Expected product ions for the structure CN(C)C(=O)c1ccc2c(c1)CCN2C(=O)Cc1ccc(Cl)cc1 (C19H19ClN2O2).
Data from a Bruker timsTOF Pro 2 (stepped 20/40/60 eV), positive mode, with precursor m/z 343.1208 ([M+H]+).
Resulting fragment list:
72.045 24 C3H6NO+
91.054 6 C7H7+
117.058 7 C8H7N+
118.066 36 C8H8N+
125.016 14 C7H6Cl+
146.061 100 C9H8NO+
298.063 25 C17H13ClNO2+
343.122 74 C19H20ClN2O2+
